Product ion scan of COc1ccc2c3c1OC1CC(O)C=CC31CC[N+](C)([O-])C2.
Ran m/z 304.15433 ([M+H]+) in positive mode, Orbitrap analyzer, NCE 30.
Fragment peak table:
60.04433 6, 74.05996 3, 198.06773 3, 209.09624 10, 213.09109 100, 216.10161 2, 225.09132 4, 231.10162 56, 244.13327 3, 245.11678 3, 286.14401 5, 287.15167 3, 304.15433 50
